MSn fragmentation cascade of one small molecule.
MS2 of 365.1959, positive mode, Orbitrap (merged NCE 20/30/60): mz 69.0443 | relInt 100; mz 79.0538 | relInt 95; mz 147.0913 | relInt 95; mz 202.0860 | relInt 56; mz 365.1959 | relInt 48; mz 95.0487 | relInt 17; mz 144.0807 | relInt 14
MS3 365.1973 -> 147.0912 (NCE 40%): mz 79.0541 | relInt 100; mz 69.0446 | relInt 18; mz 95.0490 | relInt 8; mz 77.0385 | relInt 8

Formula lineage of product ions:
C21H25N4O2+ -(C12H14N2O2)-> C9H11N2+
- Ionization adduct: [M+H-H2O]+
- What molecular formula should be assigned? C21H26N4O3
- Canonical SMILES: COCCn1ccc2c(C(=O)NC3CC(Cn4cccn4)CC3O)cccc21
